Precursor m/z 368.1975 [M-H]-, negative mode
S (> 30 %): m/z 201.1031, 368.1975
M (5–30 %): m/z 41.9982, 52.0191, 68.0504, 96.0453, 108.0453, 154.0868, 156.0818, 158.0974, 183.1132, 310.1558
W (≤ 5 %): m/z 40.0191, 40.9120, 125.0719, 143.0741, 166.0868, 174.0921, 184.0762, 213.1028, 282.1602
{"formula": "C21H27N3O3", "fragments": "201.1031 C12H13N2O-, 158.0974 C11H12N-, 96.0453 C5H6NO-", "diagnostic_ions": "41.9982 = cyanate", "groups": "amide, lactam, benzene ring, indole, piperidine", "smiles": "CCc1cccc2c(CC(=O)N3CCC4(CC3)NC(=O)C(CC)O4)c[nH]c12", "instrument": "Orbitrap ID-X, MSn scans merged into one pseudo-MS2", "collision_energy": "NCE 20/30/40/60 merged"}
